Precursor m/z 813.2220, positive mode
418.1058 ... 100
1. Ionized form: [2M+Na]+
2. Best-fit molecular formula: C17H21N3O6S
3. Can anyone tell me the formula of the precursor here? C34H42N6NaO12S2+
4. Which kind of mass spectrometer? Bruker timsTOF Pro 2
5. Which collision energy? 20 eV
6. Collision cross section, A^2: 272.2
